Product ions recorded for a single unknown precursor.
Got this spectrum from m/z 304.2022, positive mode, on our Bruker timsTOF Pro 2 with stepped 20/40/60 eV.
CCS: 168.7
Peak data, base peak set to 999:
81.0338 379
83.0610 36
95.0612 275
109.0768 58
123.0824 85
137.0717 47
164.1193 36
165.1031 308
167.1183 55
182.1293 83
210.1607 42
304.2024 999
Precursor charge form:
[M+H]+
Calc. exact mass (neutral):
303.1947
Precursor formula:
C17H26N3O2+
What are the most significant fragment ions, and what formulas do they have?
182.1293 C9H16N3O+, 165.1031 C9H13N2O+, 123.0824 C8H11O+, 95.0612 C5H7N2+, 81.0338 C5H5O+
Assignment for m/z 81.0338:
C5H5O+
The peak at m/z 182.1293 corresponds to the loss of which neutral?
C8H10O
Molecular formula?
C17H25N3O2
Sum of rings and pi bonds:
7
List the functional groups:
secondary amine; furan; pyrazole
Best-matching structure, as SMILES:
c1ccoc1CCC(C)NC1CCCOC1c1cnn(C)c1
